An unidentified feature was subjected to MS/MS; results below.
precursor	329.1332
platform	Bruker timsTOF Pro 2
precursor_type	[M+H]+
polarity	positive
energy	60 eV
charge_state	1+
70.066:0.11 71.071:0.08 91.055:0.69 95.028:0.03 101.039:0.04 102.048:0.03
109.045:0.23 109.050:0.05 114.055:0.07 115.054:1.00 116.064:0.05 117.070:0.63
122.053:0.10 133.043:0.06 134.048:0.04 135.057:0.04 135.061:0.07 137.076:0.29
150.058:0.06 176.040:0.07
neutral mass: 328.1257
fragments: 137.076 C9H10F+; 117.070 C9H9+; 115.054 C9H7+; 109.045 C7H6F+; 91.055 C7H7+
formula: C15H21FN2O3S
rdbe: 6
smiles: Cc1ccc(C(C)NC(=O)N2CCC(S(C)(=O)=O)C2)cc1F
